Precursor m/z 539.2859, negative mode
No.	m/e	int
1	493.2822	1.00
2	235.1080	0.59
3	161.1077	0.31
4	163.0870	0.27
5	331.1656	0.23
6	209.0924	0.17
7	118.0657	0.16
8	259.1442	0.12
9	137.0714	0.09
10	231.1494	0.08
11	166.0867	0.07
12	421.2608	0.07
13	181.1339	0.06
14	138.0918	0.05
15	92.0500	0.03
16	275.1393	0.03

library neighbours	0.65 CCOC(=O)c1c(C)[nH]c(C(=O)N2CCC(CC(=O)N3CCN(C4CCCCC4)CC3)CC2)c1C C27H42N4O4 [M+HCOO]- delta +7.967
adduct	[M+HCOO]-
candidate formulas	C18H39ClF4N8O (+1.1 ppm), C16H38F4N10OS (-2.0 ppm), C28H38N4O4 (-3.3 ppm), C25H41F3O6 (+4.4 ppm), C21H44ClN6O3P (-4.9 ppm); 68 CHNOPSFCl formulas within 5 ppm
formula	C28H38N4O4
groups	ester; amide; aniline nitrogen; benzene ring; piperidine; piperazine
smiles	CCOC(=O)c1c(C)[nH]c(C(=O)N2CCC(C(C)C(=O)N3CCN(c4ccccc4)CC3)CC2)c1C
instrument	Orbitrap ID-X
collision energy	merged NCE 15/20/60
